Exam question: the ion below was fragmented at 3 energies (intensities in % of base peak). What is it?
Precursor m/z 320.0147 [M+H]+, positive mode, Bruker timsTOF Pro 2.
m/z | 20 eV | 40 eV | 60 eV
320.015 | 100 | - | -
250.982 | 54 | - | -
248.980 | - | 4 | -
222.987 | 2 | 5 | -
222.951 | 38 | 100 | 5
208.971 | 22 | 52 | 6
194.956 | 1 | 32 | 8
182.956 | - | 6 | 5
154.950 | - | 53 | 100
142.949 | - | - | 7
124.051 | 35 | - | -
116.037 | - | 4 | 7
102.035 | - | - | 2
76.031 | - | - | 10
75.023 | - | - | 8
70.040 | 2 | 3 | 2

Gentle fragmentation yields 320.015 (C12H11BrN5O+) as the main ion, while stronger fragmentation makes 154.950 (C6H4Br+) the main ion.
FORMULA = C12H10BrN5O
SMILES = Brc1ccccc1-c1noc(CCn2cncn2)n1
